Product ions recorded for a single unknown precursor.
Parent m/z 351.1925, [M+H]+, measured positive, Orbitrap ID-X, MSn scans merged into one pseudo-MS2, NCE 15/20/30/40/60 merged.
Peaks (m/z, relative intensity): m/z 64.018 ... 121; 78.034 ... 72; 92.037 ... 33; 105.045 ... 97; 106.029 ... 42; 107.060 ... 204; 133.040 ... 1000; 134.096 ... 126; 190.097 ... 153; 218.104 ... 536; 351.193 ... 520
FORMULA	C19H22N6O
SMILES	c12cc(C(=O)NCC(C)N3CCc4ccccc4C3)cnc1n(C)nn2
NAME	3-methyl-N-[2-(1,2,3,4-tetrahydroisoquinolin-2-yl)propyl]-3H-[1,2,3]triazolo[4,5-b]pyridine-6-carboxamide
